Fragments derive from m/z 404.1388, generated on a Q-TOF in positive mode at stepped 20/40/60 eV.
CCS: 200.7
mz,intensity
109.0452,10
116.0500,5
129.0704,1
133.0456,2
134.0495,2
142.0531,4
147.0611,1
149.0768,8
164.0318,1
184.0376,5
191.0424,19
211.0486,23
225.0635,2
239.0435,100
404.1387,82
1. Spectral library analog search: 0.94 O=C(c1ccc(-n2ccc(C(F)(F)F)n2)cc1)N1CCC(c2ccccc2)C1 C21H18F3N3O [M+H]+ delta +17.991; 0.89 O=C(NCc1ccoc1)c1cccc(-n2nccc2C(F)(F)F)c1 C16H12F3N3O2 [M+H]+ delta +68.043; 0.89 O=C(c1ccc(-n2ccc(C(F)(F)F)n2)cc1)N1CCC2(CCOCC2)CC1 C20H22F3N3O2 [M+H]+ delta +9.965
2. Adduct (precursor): [M+H]+
3. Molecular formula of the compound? C21H17F4N3O
4. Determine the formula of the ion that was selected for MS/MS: C21H18F4N3O+
5. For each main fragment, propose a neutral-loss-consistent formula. 239.0435 C11H6F3N2O+; 116.0500 C8H6N+; 109.0452 C7H6F+
6. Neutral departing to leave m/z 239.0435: C10H12FN
7. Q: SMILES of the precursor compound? O=C(c1ccc(-n2ccc(C(F)(F)F)n2)cc1)N1CCC(c2cccc(F)c2)C1
8. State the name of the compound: 1-{4-[3-(3-fluorophenyl)pyrrolidine-1-carbonyl]phenyl}-3-(trifluoromethyl)-1H-pyrazole
